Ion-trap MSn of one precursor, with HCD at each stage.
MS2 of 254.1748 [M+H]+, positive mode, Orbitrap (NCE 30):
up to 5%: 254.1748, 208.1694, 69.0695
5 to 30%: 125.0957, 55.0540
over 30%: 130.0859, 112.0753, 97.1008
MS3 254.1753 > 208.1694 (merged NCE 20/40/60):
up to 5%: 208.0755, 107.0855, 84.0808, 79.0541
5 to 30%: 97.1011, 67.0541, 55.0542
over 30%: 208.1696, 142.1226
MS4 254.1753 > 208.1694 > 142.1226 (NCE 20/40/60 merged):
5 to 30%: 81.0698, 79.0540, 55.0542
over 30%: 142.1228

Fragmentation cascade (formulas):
C14H24NO3+ -(CH2O2)-> C13H22NO+ -(C5H6)-> C8H16NO+
Provide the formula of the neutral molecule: C14H23NO3. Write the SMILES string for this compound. C1CC(NC(=O)C2CCCCCC2)CC1C(=O)O.
